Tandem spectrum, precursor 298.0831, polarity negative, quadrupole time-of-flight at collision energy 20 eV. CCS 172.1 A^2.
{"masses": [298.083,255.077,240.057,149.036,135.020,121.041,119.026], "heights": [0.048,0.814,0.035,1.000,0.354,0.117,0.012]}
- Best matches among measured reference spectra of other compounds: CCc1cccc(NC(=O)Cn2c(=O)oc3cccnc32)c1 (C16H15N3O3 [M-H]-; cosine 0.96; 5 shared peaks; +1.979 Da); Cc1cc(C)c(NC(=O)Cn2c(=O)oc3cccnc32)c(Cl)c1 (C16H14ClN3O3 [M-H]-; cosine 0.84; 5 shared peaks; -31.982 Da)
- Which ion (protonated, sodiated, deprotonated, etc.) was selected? [M-H]-
- Chemical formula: C15H13N3O4
- Major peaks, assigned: 149.036 C7H5N2O2-, 135.020 C6H3N2O2-, 121.041 C6H5N2O-
- Title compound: N-(3-methoxyphenyl)-2-{2-oxo-2H,3H-[1,3]oxazolo[4,5-b]pyridin-3-yl}acetamide
- Structure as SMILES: c1(OC)cccc(NC(=O)Cn2c(=O)oc3cccnc32)c1
